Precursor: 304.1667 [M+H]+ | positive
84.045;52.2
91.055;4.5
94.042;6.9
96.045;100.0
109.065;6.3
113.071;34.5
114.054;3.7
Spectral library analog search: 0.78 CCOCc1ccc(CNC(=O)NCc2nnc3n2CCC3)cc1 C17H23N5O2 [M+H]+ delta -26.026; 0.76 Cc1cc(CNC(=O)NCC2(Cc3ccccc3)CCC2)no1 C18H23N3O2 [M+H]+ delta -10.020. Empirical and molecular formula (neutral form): C16H21N3O3. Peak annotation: 114.054 C5H8NO2+; 113.071 C5H9N2O+; 109.065 C7H9O+; 96.045 C5H6NO+; 94.042 C4H4N3+; 91.055 C7H7+; 84.045 C4H6NO+. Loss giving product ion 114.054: C11H14N2O. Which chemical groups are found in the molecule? urea; benzene ring. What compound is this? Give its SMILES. Cc1cc(CNC(=O)NCC(C)Oc2ccccc2C)no1. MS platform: Bruker timsTOF Pro 2. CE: 60 eV.
